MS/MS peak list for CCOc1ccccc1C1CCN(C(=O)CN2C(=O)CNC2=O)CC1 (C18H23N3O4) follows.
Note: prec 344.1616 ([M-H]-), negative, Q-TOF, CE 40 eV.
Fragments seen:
peak_mz = [83.0249, 97.0033, 99.0205, 99.0562, 111.0190, 113.0362, 115.0534, 119.0493, 139.0159, 147.0805, 158.0991, 159.0820, 176.1076, 204.1382, 231.1136, 233.1318, 315.1183, 315.1293, 344.1609];
height = [3, 7, 3, 4, 5, 18, 3, 3, 13, 4, 4, 3, 100, 4, 3, 8, 4, 3, 18];
ion = ["C3H3N2O-", "C3HN2O2-", "C3H3N2O2-", "C4H7N2O-", "C4H3N2O2-", "C4H5N2O2-", "C9H7-", "C8H7O-", "C5H3N2O3-", "C10H11O-", "C11H12N-", "C11H11O-", "C11H14NO-", "C13H18NO-", "C13H15N2O2-", "", "", "", "C18H22N3O4-"]
